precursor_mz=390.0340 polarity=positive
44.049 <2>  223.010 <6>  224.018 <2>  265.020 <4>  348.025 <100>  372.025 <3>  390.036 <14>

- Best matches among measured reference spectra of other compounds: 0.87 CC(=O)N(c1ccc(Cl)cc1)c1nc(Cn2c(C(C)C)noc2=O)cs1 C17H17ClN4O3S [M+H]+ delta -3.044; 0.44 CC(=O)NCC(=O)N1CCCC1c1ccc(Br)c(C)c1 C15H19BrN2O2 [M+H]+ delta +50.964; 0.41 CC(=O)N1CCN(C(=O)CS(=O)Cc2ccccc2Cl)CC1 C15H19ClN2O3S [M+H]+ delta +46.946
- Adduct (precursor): [M+H]+
- Molecular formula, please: C14H16ClN3O4S2
- Fragment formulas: 372.025 C14H15ClN3O3S2+, 348.025 C12H15ClN3O3S2+, 265.020 C12H10ClN2OS+
- Which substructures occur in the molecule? amide, alcohol, sulfonamide, benzene ring, thiazole, aryl chloride
- Structure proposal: C(O)CNS(=O)(=O)c1cc(-c2sc(NC(C)=O)nc2C)ccc1Cl
- Compound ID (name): PIK-93
- Instrument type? Orbitrap ID-X
- CE: 30% (normalized)
